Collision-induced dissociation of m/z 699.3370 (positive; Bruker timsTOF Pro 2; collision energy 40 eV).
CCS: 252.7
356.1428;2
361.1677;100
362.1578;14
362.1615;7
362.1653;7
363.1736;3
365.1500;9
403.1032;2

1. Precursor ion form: [2M+Na]+
2. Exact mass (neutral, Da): 338.1743
3. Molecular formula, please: C19H22N4O2
